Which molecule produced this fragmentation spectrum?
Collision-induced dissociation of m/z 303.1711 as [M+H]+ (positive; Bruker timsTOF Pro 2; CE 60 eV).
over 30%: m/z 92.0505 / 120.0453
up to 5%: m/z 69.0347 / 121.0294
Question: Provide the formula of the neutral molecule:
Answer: C17H22N2O3
Question: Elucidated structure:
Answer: C1CCCC(NC(=O)c2ccc(NC(=O)C3CC3)cc2)C1O
Question: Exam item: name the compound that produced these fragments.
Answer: 4-cyclopropaneamido-N-[(1S,2S)-2-hydroxycyclohexyl]benzamide
